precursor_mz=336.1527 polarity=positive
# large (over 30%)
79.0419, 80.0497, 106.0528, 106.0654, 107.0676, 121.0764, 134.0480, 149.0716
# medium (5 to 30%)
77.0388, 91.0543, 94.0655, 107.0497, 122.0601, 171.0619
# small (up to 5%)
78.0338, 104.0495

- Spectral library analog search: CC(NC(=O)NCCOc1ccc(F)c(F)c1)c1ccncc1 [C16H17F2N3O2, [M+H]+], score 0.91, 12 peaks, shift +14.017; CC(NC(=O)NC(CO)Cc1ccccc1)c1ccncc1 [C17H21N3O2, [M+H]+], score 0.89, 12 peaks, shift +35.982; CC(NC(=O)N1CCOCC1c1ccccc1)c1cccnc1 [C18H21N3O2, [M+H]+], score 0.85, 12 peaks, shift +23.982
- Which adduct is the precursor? [M+H]+
- Mass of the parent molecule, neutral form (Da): 335.1445
- Possible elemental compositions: C12H25N5O2S2 (+1.4 ppm), C17H19F2N3O2 (+2.7 ppm), C14H23ClF5N (+4.5 ppm); 45 CHNOPSFCl formulas within 10 ppm
- Proposed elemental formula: C17H19F2N3O2
- Resolved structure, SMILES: CC(NC(=O)NCc1cccc(OCC(F)F)c1)c1ccncc1
- Which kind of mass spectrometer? Bruker timsTOF Pro 2
- CE: 60 eV
- Collision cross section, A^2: 169.1
